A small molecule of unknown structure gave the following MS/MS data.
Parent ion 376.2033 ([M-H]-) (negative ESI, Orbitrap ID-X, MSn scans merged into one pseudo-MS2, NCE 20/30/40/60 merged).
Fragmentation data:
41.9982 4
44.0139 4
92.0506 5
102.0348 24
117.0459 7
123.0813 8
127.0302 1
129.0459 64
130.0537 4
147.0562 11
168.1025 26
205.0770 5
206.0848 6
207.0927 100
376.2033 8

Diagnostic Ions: 41.9982 = cyanate
Formula: C23H27N3O2
Groups: amide; alcohol; benzene ring; imidazole
Smiles: O=C(NC1CCCCCC1CO)C(c1ccccc1)n1cnc2ccccc21
